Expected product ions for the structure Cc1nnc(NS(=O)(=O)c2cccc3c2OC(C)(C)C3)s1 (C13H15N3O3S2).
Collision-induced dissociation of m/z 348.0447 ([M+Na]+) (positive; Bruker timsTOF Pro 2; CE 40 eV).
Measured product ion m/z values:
ProductMz  I(rel)  Annotation
86.060  63
87.055  65
91.054  100  C7H7+
133.102  53  C10H13+
160.083  52
161.094  50
170.069  29
